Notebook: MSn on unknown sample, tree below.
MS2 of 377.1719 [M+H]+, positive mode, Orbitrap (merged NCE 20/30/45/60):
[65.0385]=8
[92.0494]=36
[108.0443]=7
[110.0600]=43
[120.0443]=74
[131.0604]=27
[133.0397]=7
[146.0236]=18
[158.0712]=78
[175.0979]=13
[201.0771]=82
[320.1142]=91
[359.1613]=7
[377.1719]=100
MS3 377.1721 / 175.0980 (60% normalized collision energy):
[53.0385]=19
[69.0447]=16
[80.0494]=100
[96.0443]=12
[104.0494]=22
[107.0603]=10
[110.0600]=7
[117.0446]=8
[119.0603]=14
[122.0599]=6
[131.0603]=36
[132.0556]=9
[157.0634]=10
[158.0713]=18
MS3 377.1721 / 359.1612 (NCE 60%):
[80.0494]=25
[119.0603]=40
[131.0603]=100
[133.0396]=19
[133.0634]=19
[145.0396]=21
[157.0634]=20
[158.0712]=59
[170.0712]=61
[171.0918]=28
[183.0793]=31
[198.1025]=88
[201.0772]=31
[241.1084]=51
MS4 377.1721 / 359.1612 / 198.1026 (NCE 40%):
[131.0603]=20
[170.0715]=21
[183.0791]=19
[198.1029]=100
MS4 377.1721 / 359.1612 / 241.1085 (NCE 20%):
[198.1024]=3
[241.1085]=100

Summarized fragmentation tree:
C20H21N6O2+, minus C11H10N2O2 gives C9H11N4+
C20H21N6O2+, minus H2O gives C20H19N6O+, minus C8H7N3O gives C12H12N3+
C20H21N6O2+, minus H2O gives C20H19N6O+, minus C7H6N2 gives C13H13N4O+
Formula: C20H20N6O2
Smiles: O=C(NCc1cccnc1-n1ccnc1)Nc1cccc(C(=O)NC2CC2)c1
